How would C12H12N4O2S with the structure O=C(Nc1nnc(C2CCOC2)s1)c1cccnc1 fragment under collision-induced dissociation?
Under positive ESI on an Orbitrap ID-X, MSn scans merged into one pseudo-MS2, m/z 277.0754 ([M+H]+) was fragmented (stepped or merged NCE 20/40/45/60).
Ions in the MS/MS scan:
Dominant (> 30 %) | 51.0230 [C4H3+], 78.0337 [C5H4N+], 80.0493 [C5H6N+], 106.0286 [C6H4NO+], 277.0754 [C12H13N4O2S+]
Intermediate (5–30 %) | 79.0415 [C5H5N+], 96.0443, 121.0396 [C6H5N2O+], 165.0118 [C7H5N2OS+]
Minor (≤ 5 %) | 50.0152, 93.0446 [C5H5N2+], 105.0446 [C6H5N2+], 124.0755, 148.0505
